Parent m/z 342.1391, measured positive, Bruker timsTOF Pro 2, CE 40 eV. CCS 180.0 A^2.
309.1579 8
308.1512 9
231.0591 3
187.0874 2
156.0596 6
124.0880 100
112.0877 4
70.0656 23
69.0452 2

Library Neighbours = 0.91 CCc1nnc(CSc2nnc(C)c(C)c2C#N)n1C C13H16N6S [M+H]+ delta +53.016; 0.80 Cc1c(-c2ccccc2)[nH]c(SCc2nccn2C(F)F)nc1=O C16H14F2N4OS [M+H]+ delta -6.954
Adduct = [M+H]+
Neutral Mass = 341.1310
Formula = C17H19N5OS
Fragments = 156.0596 C6H10N3S+; 124.0880 C6H10N3+; 112.0877 C5H10N3+
Smiles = CCc1nnc(CSc2nc(=O)c(C)c(-c3ccccc3)[nH]2)n1C
